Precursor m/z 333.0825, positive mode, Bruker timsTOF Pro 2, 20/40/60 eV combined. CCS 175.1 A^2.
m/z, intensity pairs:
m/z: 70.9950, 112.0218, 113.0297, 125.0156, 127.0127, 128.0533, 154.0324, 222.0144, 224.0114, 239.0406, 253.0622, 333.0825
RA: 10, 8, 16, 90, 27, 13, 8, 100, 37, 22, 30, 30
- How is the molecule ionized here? [M+H]+
- Neutral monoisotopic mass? 332.0750
- Which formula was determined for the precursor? C17H18ClN2OS+
- Peak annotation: 239.0406 C11H12ClN2S+, 222.0144 C11H9ClNS+, 125.0156 C7H6Cl+
- Write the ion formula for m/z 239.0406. C11H12ClN2S+
- What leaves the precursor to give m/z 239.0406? C6H6O
- Any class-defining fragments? 125.0156 = chlorobenzyl
- Formula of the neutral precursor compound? C17H17ClN2OS
- Rings/DBs: 10
- Functional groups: amide, benzene ring, thiazole, aryl chloride, alkyne
- Connectivity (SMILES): C#CCCCC(=O)NCc1csc(Cc2ccc(Cl)cc2)n1
- Known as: N-({2-[(4-chlorophenyl)methyl]-1,3-thiazol-4-yl}methyl)hex-5-ynamide
